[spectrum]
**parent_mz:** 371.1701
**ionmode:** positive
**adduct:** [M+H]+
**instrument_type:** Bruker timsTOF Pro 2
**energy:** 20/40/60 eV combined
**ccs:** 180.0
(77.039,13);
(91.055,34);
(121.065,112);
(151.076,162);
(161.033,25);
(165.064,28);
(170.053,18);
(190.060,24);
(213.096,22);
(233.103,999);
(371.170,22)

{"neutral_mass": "370.1617", "precursor_ion": "C17H22F3N4O2+", "fragments": "151.076 C9H11O2+; 121.065 C8H9O+; 91.055 C7H7+", "diagnostic_ions": "121.065 = methoxybenzyl, 91.055 = benzyl/tropylium", "formula": "C17H21F3N4O2", "rdbe": "8", "groups": "methoxy; aniline nitrogen; benzene ring; pyrimidine; trifluoromethyl", "smiles": "COc1ccc(CN(C)c2nc(N(C)C)cc(C(F)(F)F)n2)c(OC)c1"}
